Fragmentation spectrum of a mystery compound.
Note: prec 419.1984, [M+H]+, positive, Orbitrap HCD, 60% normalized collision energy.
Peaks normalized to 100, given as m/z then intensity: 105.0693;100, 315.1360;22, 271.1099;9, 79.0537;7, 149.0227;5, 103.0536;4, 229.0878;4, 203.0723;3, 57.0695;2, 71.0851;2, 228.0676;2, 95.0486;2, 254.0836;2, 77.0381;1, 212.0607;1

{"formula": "C23H23FN6O", "smiles": "CC(Nc1nc(N2CCOCC2)c2cnn(-c3ccc(F)cc3)c2n1)c1ccccc1"}
